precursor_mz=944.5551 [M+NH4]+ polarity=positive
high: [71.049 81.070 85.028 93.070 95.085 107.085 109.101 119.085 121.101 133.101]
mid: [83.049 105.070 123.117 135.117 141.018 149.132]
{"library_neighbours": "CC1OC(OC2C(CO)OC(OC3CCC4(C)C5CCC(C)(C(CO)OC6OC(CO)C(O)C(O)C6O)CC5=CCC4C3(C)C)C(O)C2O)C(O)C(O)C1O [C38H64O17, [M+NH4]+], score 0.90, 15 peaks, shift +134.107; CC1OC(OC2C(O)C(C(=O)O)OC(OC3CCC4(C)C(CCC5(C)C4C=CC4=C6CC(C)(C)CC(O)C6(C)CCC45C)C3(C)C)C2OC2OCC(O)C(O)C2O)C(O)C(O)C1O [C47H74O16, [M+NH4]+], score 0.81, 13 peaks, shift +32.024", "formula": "C48H78O17", "class": "Prenol lipids / Terpene glycosides", "smiles": "CC1OC(OC2C(OC3C(OC4CCC5(C)C(CCC6(C)C5CC=C5C7CC(C)(C)CC(O)C7(C)CCC56C)C4(C)C)OC(C(=O)O)C(O)C3O)OC(CO)C(O)C2O)C(O)C(O)C1O", "reported_from": "Pueraria montana, Abrus precatorius", "instrument": "Orbitrap ID-X", "collision_energy": "NCE 60%"}
